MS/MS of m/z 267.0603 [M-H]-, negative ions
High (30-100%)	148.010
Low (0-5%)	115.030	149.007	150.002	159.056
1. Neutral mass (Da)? 268.0670
2. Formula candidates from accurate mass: C15H12N2OS (+2.0 ppm), C7H16N4O3S2 (+4.5 ppm), C12H10F2N2O3 (+6.1 ppm), C9H14ClF5O (+8.4 ppm), C7H9ClN10 (-9.1 ppm); 33 CHNOPSFCl formulas within 10 ppm
3. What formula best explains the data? C15H12N2OS
4. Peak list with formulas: 148.010 C7H4N2S-
5. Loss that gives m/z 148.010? C8H7O
6. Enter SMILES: Cc1cccc(C(=O)Nc2nc3ccccc3s2)c1
7. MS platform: Bruker timsTOF Pro 2
8. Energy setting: 60 eV
9. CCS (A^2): 163.7
